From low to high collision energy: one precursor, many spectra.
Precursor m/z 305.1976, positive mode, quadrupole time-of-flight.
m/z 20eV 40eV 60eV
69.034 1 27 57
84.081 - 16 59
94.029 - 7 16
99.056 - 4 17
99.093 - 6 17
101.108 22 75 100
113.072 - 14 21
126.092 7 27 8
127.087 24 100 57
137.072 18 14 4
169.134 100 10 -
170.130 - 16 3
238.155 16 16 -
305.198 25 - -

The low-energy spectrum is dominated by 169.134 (C9H17N2O+), the high-energy spectrum by 101.108 (C5H13N2+).
{"adduct": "[M+H]+", "fragments": "238.155 C12H20N3O2+, 170.130 C8H16N3O+, 169.134 C9H17N2O+, 137.072 C7H9N2O+, 127.087 C6H11N2O+, 126.092 C7H12NO+, 113.072 C5H9N2O+, 101.108 C5H13N2+", "formula": "C16H24N4O2", "smiles": "O=C(NCCn1cccc1)N1CCCN(C(=O)C2CC2)CC1"}
